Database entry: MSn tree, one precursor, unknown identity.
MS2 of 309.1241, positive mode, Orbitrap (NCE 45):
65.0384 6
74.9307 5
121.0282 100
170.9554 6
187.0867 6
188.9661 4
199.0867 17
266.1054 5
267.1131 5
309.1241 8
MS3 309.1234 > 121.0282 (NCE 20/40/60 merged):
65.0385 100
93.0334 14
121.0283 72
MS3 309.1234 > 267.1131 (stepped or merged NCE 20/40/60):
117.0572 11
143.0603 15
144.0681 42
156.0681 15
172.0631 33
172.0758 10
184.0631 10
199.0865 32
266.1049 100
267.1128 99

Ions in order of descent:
C18H17N2O3+ -(C11H12N2O)-> C7H5O2+
C18H17N2O3+ -(C2H2O)-> C16H15N2O2+
Adduct	[M+H]+
Formula	C18H16N2O3
Smiles	COc1ccc(-n2ncc3c2CC(c2ccco2)CC3=O)cc1
